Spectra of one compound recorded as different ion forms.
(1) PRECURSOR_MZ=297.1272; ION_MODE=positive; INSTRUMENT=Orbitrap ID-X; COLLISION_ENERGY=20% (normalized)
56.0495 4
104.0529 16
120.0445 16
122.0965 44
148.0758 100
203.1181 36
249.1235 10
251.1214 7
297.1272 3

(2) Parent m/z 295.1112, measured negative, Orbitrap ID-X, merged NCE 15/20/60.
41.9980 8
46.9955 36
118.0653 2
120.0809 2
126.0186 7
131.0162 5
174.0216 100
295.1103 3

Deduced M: 296.1199 from 297.1272 as [M+H]+; 296.1185 from 295.1112 as [M-H]-.
1. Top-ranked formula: C14H20N2O3S
2. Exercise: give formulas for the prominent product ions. from the [M+H]+ precursor, 203.1181 C12H15N2O+; 148.0758 C9H10NO+; 122.0965 C8H12N+; 120.0445 C7H6NO+; 104.0529 C4H10NS+
3. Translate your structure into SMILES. CCN(C(=O)NC(CCSC)C(=O)O)c1ccccc1
